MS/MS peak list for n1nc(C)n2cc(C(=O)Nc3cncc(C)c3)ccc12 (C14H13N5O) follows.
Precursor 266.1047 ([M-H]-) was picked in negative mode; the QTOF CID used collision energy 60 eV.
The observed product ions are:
above 30% of base peak:
89.0273 [C6H3N-],91.0307 [C5H3N2-]
5-30%:
88.0188 [C6H2N-],118.0409 [C6H4N3-],132.0561 [C7H6N3-]
below 5%:
78.0355 [C5H4N-],103.0298 [C6H3N2-]
